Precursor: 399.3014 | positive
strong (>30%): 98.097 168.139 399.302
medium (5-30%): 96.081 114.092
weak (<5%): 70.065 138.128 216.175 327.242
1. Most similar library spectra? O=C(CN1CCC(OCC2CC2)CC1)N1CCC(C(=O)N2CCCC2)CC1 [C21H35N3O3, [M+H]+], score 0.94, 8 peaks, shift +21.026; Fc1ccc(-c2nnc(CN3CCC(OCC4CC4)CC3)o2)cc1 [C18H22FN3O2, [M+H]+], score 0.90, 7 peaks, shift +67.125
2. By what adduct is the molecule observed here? [M+H]+
3. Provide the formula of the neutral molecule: C25H38N2O2
4. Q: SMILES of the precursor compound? Cc1ccc(CCC2CCN(C(=O)CN3CCC(OC4CCC4)CC3)CC2)cc1
5. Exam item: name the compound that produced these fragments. 2-(4-cyclobutoxypiperidin-1-yl)-1-{4-[2-(4-methylphenyl)ethyl]piperidin-1-yl}ethan-1-one
6. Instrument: Bruker timsTOF Pro 2
7. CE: stepped 20/40/60 eV
8. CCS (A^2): 218.7
